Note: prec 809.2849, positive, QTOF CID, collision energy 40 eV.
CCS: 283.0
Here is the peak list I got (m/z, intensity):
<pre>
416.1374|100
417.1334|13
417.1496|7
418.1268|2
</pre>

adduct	[2M+Na]+
neutral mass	393.1471
formula	C17H23N5O4S
